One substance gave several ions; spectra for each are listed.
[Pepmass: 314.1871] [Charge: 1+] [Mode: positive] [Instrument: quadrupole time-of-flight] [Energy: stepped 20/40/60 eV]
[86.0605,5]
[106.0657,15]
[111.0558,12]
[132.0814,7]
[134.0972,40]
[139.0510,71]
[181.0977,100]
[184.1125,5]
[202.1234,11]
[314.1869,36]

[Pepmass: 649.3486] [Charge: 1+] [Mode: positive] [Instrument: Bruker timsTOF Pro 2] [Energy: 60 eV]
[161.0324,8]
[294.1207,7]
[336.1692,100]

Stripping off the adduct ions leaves 313.1798 from 314.1871 as [M+H]+; 313.1797 from 649.3486 as [2M+Na]+.
- Elemental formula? C18H23N3O2
- Peak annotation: from the [M+H]+ precursor, 181.0977 C9H13N2O2+, 139.0510 C6H7N2O2+, 134.0972 C9H12N+, 111.0558 C5H7N2O+, 106.0657 C7H8N+
- Connectivity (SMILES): CC(C)c1noc(CCCC(=O)N2c3ccccc3CC2C)n1
